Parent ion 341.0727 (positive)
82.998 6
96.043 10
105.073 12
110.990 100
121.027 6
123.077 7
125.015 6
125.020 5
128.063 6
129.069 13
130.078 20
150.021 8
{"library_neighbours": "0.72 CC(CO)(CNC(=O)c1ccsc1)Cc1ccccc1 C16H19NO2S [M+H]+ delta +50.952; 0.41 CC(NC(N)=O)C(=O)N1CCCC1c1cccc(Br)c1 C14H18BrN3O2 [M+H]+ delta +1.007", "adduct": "[M+H]+", "candidate_formulas": "C22H13O2P (+0.3 ppm), C15H17ClN2O3S (+1.7 ppm), C13H19ClFO5P (+3.4 ppm), C8H14ClFN8O2S (+6.2 ppm); 117 CHNOPSFCl formulas within 10 ppm", "formula": "C15H17ClN2O3S", "precursor_ion": "C15H18ClN2O3S+", "diagnostic_ions": "125.015 = chlorobenzyl", "smiles": "N1(S(=O)(=O)Cc2nocc2C)CCCC1c1ccc(Cl)cc1", "instrument": "Bruker timsTOF Pro 2", "collision_energy": "60 eV", "ccs": "179.0"}
